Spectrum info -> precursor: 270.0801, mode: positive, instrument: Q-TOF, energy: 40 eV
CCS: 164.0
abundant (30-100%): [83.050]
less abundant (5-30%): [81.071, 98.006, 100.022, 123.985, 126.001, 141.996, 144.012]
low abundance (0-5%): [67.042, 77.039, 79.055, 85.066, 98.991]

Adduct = [M+H]+
Formula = C12H15NO4S
Smiles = O=C(CC1CCOCC1)Nc1cc(C(=O)O)cs1
Name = 5-[2-(oxan-4-yl)acetamido]thiophene-3-carboxylic acid
